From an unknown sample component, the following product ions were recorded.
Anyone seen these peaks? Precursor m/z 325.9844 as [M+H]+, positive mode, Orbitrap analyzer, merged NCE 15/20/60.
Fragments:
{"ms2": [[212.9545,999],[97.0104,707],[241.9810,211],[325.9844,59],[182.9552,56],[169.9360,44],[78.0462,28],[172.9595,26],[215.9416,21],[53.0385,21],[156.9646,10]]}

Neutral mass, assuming [M+H]+: 325.9844 - 1.0073 = 324.9771 Da.
The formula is C13H12BrNO2S (-0.3 ppm, RDBE 8).
Here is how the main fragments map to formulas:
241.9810 C9H9BrNO2+, loss of C4H4S
212.9545 C8H6BrO2+, loss of C5H7NS
169.9360 C6H3BrO+, loss of C7H10NOS
97.0104 C5H5S+, loss of C8H8BrNO2
Fragment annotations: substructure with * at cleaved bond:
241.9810 *CNC(=O)c1cc(Br)ccc1OC
212.9545 *C(=O)c1cc(Br)ccc1OC
169.9360 *Oc1ccc(Br)cc1*
97.0104 *Cc1cccs1
So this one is 5-bromo-2-methoxy-N-(2-thienylmethyl)benzamide, C13H12BrNO2S, with SMILES COc1ccc(Br)cc1C(=O)NCc1cccs1.
